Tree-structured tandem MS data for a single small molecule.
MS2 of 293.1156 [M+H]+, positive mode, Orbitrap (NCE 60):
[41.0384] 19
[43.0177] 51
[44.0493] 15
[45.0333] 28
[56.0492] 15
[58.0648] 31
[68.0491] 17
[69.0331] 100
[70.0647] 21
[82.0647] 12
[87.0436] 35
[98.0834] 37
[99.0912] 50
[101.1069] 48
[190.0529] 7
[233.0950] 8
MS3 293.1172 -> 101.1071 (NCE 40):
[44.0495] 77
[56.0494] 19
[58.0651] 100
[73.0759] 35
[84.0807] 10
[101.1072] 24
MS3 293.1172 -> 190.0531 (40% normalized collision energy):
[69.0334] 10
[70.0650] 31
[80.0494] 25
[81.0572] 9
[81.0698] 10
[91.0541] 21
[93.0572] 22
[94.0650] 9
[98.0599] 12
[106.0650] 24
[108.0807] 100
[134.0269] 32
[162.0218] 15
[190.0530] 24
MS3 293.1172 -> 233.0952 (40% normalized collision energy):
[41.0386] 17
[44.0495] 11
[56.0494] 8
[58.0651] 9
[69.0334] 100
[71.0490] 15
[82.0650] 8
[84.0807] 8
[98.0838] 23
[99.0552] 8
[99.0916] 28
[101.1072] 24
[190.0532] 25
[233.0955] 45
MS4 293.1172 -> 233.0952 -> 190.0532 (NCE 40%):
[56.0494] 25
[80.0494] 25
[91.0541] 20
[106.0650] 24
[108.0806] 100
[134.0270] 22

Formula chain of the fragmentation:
C11H21N2O5S+ -(C6H8O5S)-> C5H13N2+
C11H21N2O5S+ -(C4H9NO2)-> C7H12NO3S+
C11H21N2O5S+ -(C2H4O2)-> C9H17N2O3S+ -(C2H5N)-> C7H12NO3S+
Provide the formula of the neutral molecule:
C11H20N2O5S
Best-matching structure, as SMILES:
CC(=O)N1CCCN(S(=O)(=O)CCCC(=O)O)CC1
